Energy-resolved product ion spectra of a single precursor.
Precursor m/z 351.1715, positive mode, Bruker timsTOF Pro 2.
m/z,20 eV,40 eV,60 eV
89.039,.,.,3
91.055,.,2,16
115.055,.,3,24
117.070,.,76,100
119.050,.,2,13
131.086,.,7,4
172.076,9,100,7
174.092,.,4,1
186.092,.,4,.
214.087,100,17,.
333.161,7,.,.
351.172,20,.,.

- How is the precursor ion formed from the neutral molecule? [M+H]+
- Best-fit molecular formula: C21H22N2O3
- Elucidated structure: COCc1ccc(NC(=O)CCc2ncc(-c3ccc(C)cc3)o2)cc1
